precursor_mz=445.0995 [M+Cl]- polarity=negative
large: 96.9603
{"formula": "C22H22N2O4S", "fragments": "96.9603 HO4S-", "smiles": "COc1ccccc1N(C)S(=O)(=O)c1ccc(C(=O)NCc2ccccc2)cc1", "instrument": "Orbitrap ID-X", "collision_energy": "NCE 20"}
